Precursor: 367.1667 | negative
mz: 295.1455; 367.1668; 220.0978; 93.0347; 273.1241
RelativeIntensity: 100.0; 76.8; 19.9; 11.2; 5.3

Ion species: [M-H]-
Formulas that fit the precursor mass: C21H24N2O4 (+1.0 ppm), C19H26F2N2OS (+1.6 ppm), C11H22F2N8O4 (+2.1 ppm), C9H24F4N8OS (+2.7 ppm), C17H31F2O2PS (-2.9 ppm); 70 CHNOPSFCl formulas within 10 ppm
Formula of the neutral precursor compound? C21H24N2O4
What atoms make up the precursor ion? C21H23N2O4-
Determine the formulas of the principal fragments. 295.1455 C18H19N2O2-; 273.1241 C15H17N2O3-; 93.0347 C6H5O-
What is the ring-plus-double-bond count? 11
Any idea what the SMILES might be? CC(Oc1ccccc1)C(=O)Nc1ccc(CC(=O)N2CCOCC2)cc1
Structure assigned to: N-{4-[2-(morpholin-4-yl)-2-oxoethyl]phenyl}-2-phenoxypropanamide
Which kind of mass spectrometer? Bruker timsTOF Pro 2
Which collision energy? 20 eV
CCS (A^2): 197.3
